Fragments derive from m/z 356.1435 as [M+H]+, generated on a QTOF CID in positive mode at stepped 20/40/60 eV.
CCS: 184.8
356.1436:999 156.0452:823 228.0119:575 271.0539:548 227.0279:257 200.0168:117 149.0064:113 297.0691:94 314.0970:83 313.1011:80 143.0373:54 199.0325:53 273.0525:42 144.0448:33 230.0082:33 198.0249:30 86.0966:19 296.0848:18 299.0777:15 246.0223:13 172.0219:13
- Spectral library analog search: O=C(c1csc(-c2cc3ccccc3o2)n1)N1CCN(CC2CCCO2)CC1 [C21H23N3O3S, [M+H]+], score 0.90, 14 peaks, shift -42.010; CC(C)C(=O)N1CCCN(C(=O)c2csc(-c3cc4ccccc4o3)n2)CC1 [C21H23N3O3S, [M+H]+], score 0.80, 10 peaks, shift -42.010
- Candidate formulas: C19H21N3O2S (+2.2 ppm), C11H25N5O4S2 (+4.0 ppm), C21H22ClNO2 (+6.5 ppm), C11H19F6N3O3 (+8.9 ppm); 71 CHNOPSFCl formulas within 10 ppm
- Chemical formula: C19H21N3O2S
- What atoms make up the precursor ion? C19H22N3O2S+
- Annotated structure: c1(C(=O)N2CCN(C(C)C)CC2)csc(-c2cc3ccccc3o2)n1
